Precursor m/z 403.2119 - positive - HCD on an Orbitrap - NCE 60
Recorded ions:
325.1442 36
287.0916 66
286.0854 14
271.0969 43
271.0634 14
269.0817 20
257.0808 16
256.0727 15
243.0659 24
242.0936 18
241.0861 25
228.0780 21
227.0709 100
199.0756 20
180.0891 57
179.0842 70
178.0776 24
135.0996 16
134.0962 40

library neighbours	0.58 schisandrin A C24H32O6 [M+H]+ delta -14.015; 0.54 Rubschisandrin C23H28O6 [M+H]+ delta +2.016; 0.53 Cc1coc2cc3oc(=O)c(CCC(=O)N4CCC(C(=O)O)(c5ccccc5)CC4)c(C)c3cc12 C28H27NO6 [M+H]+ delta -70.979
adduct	[M+H]+
candidate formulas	C23H30O6 (+1.0 ppm), C9H24F6N10O (+1.9 ppm), C18H32Cl2N6 (-4.8 ppm); 48 CHNOPSFCl formulas within 5 ppm
formula	C23H30O6
class	Hydrolyzable tannins
np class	Shikimates and Phenylpropanoids / Lignans / Dibenzocyclooctadienes lignans
smiles	COc1cc2c(c(O)c1OC)-c1c(cc(OC)c(OC)c1OC)CC(C)C(C)C2
name	Schisanhenol
